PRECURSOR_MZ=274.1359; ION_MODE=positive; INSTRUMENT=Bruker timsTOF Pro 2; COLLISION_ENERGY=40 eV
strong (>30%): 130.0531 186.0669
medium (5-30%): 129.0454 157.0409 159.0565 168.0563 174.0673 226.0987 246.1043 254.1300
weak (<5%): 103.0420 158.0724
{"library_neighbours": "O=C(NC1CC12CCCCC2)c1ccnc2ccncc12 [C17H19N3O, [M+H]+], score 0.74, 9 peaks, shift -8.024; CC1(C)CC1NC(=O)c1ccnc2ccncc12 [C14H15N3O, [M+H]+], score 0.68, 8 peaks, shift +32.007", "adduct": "[M+H]+", "candidate_formulas": "C15H16FN3O (+3.2 ppm), C7H20FN5O3S (+5.6 ppm), C10H16F5N3 (+8.0 ppm), C8H13F2N9 (+8.9 ppm), C10H19N5O2S (+9.8 ppm); 16 CHNOPSFCl formulas within 10 ppm", "formula": "C15H16FN3O", "smiles": "O=C(NCCC1(F)CCC1)c1ccnc2ccncc12", "name": "N-[2-(1-fluorocyclobutyl)ethyl]-1,6-naphthyridine-4-carboxamide"}
